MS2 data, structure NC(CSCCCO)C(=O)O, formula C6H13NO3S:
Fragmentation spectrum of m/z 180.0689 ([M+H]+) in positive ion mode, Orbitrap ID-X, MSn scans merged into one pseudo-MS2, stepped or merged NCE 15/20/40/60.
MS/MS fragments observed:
41.039 (3)
44.979 (14)
57.033 (4)
58.995 (16)
59.049 (8)
62.990 (26)
73.010 (15)
73.028 (2)
86.990 (2)
91.021 (100)
163.042 (91)
180.069 (3)
